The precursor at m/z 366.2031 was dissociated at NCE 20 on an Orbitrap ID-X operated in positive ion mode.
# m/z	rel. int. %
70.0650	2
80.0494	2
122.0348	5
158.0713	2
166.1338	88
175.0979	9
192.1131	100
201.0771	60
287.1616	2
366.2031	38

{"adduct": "[M+H]+", "formula": "C19H23N7O", "smiles": "Cn1nccc1C1CCCN(C(=O)Nc2ccn(Cc3ccncc3)n2)C1"}
